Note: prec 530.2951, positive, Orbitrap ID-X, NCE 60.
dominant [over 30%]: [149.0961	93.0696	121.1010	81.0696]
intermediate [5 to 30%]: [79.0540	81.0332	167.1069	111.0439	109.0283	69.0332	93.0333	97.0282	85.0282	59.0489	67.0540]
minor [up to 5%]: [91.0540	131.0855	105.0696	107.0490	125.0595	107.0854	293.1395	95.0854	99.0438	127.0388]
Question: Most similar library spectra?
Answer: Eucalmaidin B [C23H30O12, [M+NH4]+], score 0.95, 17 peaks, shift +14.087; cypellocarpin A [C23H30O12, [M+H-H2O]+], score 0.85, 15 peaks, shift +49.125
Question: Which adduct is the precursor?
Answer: [M+NH4]+
Question: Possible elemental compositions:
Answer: C26H40O10 (-1.7 ppm), C21H37N8O5P (-2.3 ppm), C22H42ClFN4O4S (+2.6 ppm), C22H37ClN8O4 (-2.6 ppm), C22H35F2N8O2P (+4.7 ppm); 111 CHNOPSFCl formulas within 5 ppm
Question: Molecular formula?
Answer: C26H40O10
Question: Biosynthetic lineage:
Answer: Terpenoids > Sesquiterpenoids
Question: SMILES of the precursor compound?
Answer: CC(C)(O)C1CC=C(C(=O)OCC2OC(OC(=O)C3=CCC(C(C)(C)O)CC3)C(O)C(O)C2O)CC1
Question: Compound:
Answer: Cuniloside B
